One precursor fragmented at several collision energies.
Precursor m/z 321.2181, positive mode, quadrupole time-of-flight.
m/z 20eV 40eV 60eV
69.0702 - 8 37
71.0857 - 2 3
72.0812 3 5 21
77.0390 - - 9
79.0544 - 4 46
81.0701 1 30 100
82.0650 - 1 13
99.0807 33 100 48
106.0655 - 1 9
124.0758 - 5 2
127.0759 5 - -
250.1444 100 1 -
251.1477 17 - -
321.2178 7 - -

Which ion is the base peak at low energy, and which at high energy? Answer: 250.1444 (C14H20NO3+) and 81.0701 (C6H9+), respectively.
ADDUCT: [M+H]+
FORMULA: C18H28N2O3
SMILES: Cc1ccc(C(CNC(=O)C2(C)CCOCC2)N2CCCC2)o1
NAME: 4-methyl-N-[2-(5-methylfuran-2-yl)-2-(pyrrolidin-1-yl)ethyl]oxane-4-carboxamide
